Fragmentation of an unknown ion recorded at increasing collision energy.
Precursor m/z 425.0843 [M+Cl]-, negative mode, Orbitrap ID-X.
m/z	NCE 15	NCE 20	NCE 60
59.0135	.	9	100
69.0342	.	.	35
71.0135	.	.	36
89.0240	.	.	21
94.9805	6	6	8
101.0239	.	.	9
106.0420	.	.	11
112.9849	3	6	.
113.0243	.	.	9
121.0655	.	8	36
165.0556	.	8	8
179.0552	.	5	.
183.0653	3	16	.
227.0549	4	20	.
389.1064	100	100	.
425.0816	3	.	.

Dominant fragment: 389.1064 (C16H21O11-) at low energy, 59.0135 (C2H3O2-) at high energy.
fragments	389.1064 C16H21O11-; 227.0549 C10H11O6-; 183.0653 C9H11O4-; 121.0655 C8H9O-; 106.0420 C7H6O-; 89.0240 C3H5O3-; 71.0135 C3H3O2-; 69.0342 C4H5O-
formula	C16H22O11
class	Organooxygen compounds
smiles	O1C=C(C(=O)O)C2CC(=O)OC(C)C2C1OC1OC(CO)C(O)C(O)C1O
